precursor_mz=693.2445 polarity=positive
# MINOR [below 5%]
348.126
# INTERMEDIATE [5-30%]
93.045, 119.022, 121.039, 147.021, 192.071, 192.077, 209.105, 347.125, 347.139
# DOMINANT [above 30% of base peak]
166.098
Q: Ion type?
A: [2M+H]+
Q: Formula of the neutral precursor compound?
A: C17H19ClN4O2
Q: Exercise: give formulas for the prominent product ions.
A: 192.077 C9H10N3O2+, 166.098 C8H12N3O+, 121.039 C6H5N2O+, 119.022 C6H3N2O+, 93.045 C5H5N2+
Q: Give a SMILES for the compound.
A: CC(NC(=O)Nc1ccnc(C(=O)N(C)C)c1)c1ccc(Cl)cc1
Q: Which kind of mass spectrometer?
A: Bruker timsTOF Pro 2
Q: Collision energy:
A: 60 eV
Q: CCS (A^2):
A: 254.7
